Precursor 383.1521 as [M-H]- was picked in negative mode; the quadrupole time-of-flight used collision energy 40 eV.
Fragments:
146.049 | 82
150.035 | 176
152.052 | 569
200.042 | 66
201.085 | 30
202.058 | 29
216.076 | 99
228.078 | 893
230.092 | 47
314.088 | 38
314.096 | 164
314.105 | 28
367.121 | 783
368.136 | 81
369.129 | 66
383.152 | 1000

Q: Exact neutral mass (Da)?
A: 384.1598
Q: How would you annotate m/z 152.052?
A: C8H7FNO-
Q: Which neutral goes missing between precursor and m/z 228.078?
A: C8H10FNO
Q: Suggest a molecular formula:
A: C20H21FN4O3
Q: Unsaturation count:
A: 12
Q: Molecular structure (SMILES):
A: c1cc(F)c(OC)cc1N1CCN(C(=O)c2ccc3c(c2)[nH]c(=O)n3C)CC1
